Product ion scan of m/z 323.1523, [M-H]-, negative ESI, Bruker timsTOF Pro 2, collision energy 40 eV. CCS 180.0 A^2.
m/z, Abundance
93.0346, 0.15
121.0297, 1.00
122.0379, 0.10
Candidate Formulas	C13H23F3N4S (+0.1 ppm), C18H20N4O2 (+2.9 ppm), C14H25FO7 (+3.5 ppm), C11H17FN10O (+7.7 ppm); 33 CHNOPSFCl formulas within 10 ppm
Formula	C18H20N4O2
Fragments	121.0297 C7H5O2-, 93.0346 C6H5O-
Rdbe	11
Groups	phenol, methoxy, secondary amine, benzene ring
Smiles	COc1ccc(CNC(Cn2cncn2)c2ccccc2)cc1O
